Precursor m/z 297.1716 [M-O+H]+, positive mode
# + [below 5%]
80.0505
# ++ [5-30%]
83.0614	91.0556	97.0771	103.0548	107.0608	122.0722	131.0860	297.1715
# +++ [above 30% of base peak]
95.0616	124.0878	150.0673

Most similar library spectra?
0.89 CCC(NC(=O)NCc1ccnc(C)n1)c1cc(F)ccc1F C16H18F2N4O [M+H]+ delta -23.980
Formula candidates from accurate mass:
C17H20N4O2 (+2.0 ppm), C13H28O6S (-4.6 ppm), C14H30ClO3P (-9.2 ppm), C10H25N4O5P (+9.6 ppm), C12H18F2N8 (-9.6 ppm); 32 CHNOPSFCl formulas within 10 ppm
Suggest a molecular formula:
C17H20N4O2
Structure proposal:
CC(=O)N1Cc2ccccc2CC1C(=O)NCc1cnn(C)c1
Which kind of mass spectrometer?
Bruker timsTOF Pro 2
Energy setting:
stepped 20/40/60 eV
CCS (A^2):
170.3
